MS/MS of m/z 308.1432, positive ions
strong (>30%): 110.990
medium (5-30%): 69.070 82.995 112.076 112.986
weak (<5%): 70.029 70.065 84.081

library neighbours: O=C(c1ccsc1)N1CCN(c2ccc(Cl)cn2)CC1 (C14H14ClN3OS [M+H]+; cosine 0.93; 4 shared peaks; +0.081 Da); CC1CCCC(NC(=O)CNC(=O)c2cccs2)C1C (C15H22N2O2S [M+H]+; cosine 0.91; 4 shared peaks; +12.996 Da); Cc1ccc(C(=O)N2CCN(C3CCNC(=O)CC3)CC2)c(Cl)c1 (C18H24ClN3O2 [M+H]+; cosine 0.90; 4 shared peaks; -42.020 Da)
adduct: [M+H]+
candidate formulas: C9H20F3N3O5 (+1.4 ppm), C15H21N3O2S (+1.5 ppm), C7H20ClF2N7O2 (+7.9 ppm); 31 CHNOPSFCl formulas within 10 ppm
formula: C15H21N3O2S
fragments: 110.990 C5H3OS+, 82.995 C4H3S+, 69.070 C5H9+
smiles: O=C(c1cccs1)N1CCN(C(=O)N2CCCCC2)CC1
name: 1-(piperidine-1-carbonyl)-4-(thiophene-2-carbonyl)piperazine
instrument: Bruker timsTOF Pro 2
collision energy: 60 eV
ccs: 165.3
